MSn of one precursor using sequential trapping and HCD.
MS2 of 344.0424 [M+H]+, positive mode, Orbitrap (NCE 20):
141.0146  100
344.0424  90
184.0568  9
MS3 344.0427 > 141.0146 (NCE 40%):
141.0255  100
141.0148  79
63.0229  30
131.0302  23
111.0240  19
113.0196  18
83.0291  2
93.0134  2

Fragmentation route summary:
C14H13ClF2N3OS+ -(C7H10ClN3S)-> C7H3F2O+
FORMULA	C14H12ClF2N3OS
SMILES	O=C(c1c(F)cccc1F)N1CCN(c2ncc(Cl)s2)CC1
